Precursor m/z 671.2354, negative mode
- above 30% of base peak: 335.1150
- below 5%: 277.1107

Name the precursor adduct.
[2M-H]-
State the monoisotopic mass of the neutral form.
336.1222
What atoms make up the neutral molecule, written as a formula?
C18H16N4O3
Best-matching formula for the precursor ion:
C36H31N8O6-
Translate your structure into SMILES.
Cn1cc(-c2ccnc(C=Cc3cccc(OCC(=O)O)c3)n2)cn1
Instrument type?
Bruker timsTOF Pro 2
Which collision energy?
20 eV
CCS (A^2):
236.8
